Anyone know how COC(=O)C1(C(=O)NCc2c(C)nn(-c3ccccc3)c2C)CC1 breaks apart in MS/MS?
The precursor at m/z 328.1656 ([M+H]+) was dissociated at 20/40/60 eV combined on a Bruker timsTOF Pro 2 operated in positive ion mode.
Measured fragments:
mz,intensity
77.038,5
115.055,4
118.065,7
127.039,6
128.051,5
143.072,12
144.081,15
158.095,4
168.081,4
169.078,4
170.084,5
173.108,19
185.108,100
228.113,5
328.166,76
Collision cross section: 182.4
